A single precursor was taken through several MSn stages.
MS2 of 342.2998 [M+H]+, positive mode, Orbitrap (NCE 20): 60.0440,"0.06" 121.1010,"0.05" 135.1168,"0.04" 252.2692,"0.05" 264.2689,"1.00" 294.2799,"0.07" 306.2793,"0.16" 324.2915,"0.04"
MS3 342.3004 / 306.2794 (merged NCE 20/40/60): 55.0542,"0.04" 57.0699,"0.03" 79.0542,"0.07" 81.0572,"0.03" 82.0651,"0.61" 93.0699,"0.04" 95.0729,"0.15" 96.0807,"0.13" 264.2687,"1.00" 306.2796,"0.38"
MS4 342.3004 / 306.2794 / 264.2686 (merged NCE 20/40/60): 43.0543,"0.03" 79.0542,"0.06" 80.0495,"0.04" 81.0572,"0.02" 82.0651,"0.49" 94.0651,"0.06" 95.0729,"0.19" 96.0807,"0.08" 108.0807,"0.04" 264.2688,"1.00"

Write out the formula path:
C20H40NO3+, minus H4O2 gives C20H36NO+, minus C2H2O gives C18H34N+
1. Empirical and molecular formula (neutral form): C20H39NO3
2. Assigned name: N-acetylsphingosine
3. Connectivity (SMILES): CCCCCCCCCCCCCC=CC(O)C(CO)NC(C)=O
